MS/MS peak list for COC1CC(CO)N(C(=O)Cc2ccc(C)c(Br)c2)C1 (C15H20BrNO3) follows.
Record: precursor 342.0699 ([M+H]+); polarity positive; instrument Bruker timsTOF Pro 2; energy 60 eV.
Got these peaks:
Abundant (>30%): [104.0629 [C8H8+] / 182.9815 [C8H8Br+]]
Less abundant (5-30%): [77.0393 [C6H5+] / 78.0465 [C6H6+] / 82.0658 [C5H8N+] / 100.0764 [C5H10NO+] / 103.0549 [C8H7+] / 114.0921 [C6H12NO+]]
Low abundance (<5%): [80.0501 [C5H6N+] / 102.0473 [C8H6+] / 132.1030 [C6H14NO2+]]
CCS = 170.2
